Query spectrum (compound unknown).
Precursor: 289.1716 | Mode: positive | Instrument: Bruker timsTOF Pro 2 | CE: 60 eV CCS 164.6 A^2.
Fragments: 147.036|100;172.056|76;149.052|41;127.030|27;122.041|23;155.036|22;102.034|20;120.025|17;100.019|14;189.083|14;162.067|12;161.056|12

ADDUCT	[M+H]+
NEUTRAL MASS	288.1638
PRECURSOR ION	C17H22FN2O+
FRAGMENTS	172.056 C11H7FN+, 149.052 C8H6FN2+, 147.036 C8H4FN2+
FORMULA	C17H21FN2O
RDBE	8
GROUPS	alcohol; aniline nitrogen; nitrile; benzene ring; pyrrolidine; aryl fluoride
SMILES	N#Cc1c(F)cccc1N1CCCC1C1CCCCC1O
